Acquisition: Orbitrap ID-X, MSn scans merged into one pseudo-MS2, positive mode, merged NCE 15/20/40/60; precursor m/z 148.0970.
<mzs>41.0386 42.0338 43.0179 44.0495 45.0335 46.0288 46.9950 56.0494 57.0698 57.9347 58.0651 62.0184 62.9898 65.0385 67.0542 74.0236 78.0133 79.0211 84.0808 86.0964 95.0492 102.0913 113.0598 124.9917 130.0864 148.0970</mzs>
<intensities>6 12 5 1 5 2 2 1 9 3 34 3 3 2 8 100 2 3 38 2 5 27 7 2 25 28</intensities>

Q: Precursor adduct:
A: [M+H]+
Q: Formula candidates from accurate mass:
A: C6H13NO3 (+1.2 ppm)
Q: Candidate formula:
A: C6H13NO3
Q: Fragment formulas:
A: 84.0808 C5H10N+, 74.0236 C2H4NO2+, 58.0651 C3H8N+
Q: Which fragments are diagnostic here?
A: 57.0698 = butyl cation
Q: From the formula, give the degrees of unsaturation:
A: 1
Q: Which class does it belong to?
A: Amino acids, peptides, and analogues
Q: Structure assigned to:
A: Hydroxyisoleucine
Q: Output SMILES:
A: CC(O)C(C)C(N)C(=O)O
